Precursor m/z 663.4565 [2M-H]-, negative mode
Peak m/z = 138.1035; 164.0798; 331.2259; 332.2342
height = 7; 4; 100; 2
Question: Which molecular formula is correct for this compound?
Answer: C17H28N6O
Question: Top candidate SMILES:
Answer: C(=O)(NCc1c(CC)nn(C)c1CC)NC(C)Cc1cc(C)[nH]n1
Question: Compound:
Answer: 3-[(3,5-diethyl-1-methyl-1H-pyrazol-4-yl)methyl]-1-[1-(5-methyl-1H-pyrazol-3-yl)propan-2-yl]urea
Question: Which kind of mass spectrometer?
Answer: Bruker timsTOF Pro 2
Question: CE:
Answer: 20 eV
Question: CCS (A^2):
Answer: 252.1
